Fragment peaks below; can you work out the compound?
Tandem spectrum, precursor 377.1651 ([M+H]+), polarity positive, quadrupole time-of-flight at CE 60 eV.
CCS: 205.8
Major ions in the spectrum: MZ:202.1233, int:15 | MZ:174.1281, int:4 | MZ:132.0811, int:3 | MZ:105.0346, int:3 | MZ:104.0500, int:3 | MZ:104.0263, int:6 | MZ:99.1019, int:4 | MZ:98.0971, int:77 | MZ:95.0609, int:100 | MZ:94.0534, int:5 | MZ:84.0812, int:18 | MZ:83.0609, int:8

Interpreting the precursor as [M+H]+ gives M = 377.1651 - 1.0073, i.e. 376.1578 Da.
Elemental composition C18H24N4O3S (+2.4 ppm, RDBE 9), picked from 98 formulas within 10 ppm.
The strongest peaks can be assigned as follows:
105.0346 C7H5O+, loss of C11H20N4O2S; benzoyl
98.0971 C6H12N+, loss of C12H13N3O3S
95.0609 C5H7N2+, loss of C13H18N2O3S
94.0534 C5H6N2+, loss of C13H19N2O3S
84.0812 C5H10N+, loss of C13H15N3O3S; tetrahydropyridinium (piperidine type)
83.0609 C4H7N2+, loss of C14H18N2O3S
Cleaved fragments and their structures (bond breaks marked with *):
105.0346 *C(=O)c1ccc(*)cc1
98.0971 *N1CCC(C)CC1
95.0609 *Cc1c[nH]nc1C
94.0534 *Cc1c[nH]nc1C
The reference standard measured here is N-[(3-methyl-1H-pyrazol-4-yl)methyl]-4-[(4-methylpiperidin-1-yl)sulfonyl]benzamide, C18H24N4O3S, c1cc(C(=O)NCc2c[nH]nc2C)ccc1S(=O)(=O)N1CCC(C)CC1.
